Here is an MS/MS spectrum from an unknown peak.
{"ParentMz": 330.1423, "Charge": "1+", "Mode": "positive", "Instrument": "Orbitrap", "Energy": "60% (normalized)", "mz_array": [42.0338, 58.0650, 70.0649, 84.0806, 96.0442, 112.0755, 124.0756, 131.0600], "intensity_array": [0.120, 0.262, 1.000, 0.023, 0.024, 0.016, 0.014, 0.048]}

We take [M+H]+, so the intact neutral weighs 330.1423 - 1.0073 = 329.1350 Da.
Elemental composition C15H18F3N3O2 (-0.3 ppm, RDBE 7), picked from 25 formulas within 5 ppm.
Key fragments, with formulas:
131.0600 C8H7N2+, loss of C7H12F3NO2
70.0649 C4H8N+, loss of C11H11F3N2O2; pyrrolinium (proline/pyrrolidine immonium)
58.0650 C3H8N+, loss of C12H11F3N2O2
42.0338 C2H4N+, loss of C13H15F3N2O2
Give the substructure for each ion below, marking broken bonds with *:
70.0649 *CN1CC(*)C1
58.0650 *C1CN(*)C1
Our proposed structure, FC(F)(F)c1cc(OC2CN(CC3CC(=O)N(C)C3)C2)ccn1, matches the formula C15H18F3N3O2.
